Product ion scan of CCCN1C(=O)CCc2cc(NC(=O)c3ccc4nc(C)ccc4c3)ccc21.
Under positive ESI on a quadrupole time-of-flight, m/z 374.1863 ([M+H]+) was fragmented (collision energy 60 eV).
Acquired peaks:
M/Z  norm. int.  ion
115.0551  11  C9H7+
128.0506  4  C9H6N+
133.0773  2  C8H9N2+
142.0662  20  C10H8N+
143.0738  100  C10H9N+
162.0799  2  C9H10N2O+
170.0614  20  C11H8NO+
330.1240  3  C20H16N3O2+
332.1411  7  C20H18N3O2+
